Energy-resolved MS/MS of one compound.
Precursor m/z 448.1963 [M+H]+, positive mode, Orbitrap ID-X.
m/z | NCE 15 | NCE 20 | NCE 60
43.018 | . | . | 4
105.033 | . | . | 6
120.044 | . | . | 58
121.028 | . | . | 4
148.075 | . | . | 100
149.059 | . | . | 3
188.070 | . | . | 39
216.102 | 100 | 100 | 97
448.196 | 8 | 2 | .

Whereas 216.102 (C13H14NO2+) is the most intense fragment under gentle conditions, 148.075 (C9H10NO+) prevails under harsh ones.
1. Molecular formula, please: C24H25N5O4
2. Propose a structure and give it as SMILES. n1(Cc2nc(-c3ccc(OCC)cc3)oc2C)nnc(C(=O)Nc2ccccc2OC)c1C
